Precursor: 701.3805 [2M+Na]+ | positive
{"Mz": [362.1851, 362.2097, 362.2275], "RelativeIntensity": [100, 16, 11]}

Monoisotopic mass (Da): 339.1947
Which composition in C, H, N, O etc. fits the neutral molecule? C20H25N3O2
Instrument: Bruker timsTOF Pro 2
Which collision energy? 20 eV
CCS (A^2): 277.7
